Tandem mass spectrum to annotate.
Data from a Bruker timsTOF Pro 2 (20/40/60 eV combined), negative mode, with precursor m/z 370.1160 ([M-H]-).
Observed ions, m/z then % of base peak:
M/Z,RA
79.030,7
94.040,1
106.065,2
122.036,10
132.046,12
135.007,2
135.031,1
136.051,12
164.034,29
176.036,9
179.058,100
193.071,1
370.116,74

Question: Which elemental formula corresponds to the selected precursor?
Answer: C17H16N5O5-
Question: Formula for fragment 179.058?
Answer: C7H7N4O2-
Question: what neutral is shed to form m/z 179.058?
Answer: C10H9NO3
Question: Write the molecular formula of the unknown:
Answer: C17H17N5O5
Question: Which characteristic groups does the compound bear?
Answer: carboxylic acid; amide; benzene ring; imidazole; pyrimidine
Question: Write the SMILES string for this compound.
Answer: Cc1cc(NC(=O)Cn2cnc3c2c(=O)n(C)c(=O)n3C)ccc1C(=O)O
